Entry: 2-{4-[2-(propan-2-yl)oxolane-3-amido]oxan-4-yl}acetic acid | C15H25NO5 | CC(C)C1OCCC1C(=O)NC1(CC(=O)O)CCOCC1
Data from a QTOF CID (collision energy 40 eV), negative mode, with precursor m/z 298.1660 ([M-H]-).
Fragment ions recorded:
```
* [84.046,28] [C4H6NO-]
* [126.091,7] [C7H12NO-]
* [156.103,100] [C8H14NO2-]
* [158.083,19] [C7H12NO3-]
* [208.135,7] [C12H18NO2-]
* [298.166,3] [C15H24NO5-]
```
